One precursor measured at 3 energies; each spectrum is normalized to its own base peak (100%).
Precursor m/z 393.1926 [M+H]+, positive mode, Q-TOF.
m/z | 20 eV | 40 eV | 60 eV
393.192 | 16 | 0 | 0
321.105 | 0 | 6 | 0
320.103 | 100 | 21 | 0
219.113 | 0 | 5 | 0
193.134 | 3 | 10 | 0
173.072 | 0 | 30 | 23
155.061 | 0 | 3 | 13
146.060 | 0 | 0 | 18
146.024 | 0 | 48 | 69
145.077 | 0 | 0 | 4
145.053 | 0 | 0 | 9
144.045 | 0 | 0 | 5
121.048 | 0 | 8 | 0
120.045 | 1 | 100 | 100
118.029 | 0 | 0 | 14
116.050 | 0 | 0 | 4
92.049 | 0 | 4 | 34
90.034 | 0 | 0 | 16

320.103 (C18H14N3O3+) dominates at low energy and 120.045 (C7H6NO+) at high energy.
Annotate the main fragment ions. 320.103 C18H14N3O3+, 173.072 C10H9N2O+, 155.061 C10H7N2+, 146.060 C9H8NO+, 146.024 C8H4NO2+, 120.045 C7H6NO+, 118.029 C7H4NO+, 92.049 C6H6N+
Composition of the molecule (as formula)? C22H24N4O3
Assigned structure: c1(NC(=O)Cc2nn(C)c(=O)c3ccccc23)ccc(C(=O)N(CC)CC)cc1
